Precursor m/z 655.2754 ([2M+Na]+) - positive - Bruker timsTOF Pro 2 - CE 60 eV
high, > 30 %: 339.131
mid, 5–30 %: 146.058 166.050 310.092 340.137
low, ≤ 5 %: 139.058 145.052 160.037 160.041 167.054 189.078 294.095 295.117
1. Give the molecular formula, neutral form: C17H20N2O4
2. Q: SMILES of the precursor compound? c1(OCC)ccc(OC)cc1NC(=O)c1noc2c1CCCC2
